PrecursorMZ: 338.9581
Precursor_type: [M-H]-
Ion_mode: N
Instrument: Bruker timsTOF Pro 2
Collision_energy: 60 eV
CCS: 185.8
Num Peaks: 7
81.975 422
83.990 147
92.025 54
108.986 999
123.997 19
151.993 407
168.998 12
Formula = C12H6ClFN4OS2
Smiles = O=C(Nc1nnc(-c2c(F)cccc2Cl)s1)c1cscn1
